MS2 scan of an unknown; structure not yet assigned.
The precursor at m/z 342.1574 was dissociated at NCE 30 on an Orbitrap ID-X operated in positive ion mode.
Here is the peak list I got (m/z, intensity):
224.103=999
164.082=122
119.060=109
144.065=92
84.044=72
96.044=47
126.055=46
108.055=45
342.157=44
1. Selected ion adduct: [M+H]+
2. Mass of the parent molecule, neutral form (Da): 341.1488
3. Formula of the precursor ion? C17H20N5O3+
4. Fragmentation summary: 224.103 C10H14N3O3+; 164.082 C8H10N3O+; 119.060 C7H7N2+
5. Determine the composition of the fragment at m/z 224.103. C10H14N3O3+
6. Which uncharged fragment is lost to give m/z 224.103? C7H6N2
7. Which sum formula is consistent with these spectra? C17H19N5O3
8. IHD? 11
9. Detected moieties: ester, amide, methoxy, benzene ring, imidazole, pyrazole
10. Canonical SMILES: COC(=O)C(C)(Cn1cnc2ccccc21)NC(=O)Cn1cccn1
